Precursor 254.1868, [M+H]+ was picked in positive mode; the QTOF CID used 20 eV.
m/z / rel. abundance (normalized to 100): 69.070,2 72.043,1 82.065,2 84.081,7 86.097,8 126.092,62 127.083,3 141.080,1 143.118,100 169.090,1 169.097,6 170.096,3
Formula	C13H23N3O2
Smiles	CC(=O)N1CCC(NC(=O)NC2CCCC2)CC1
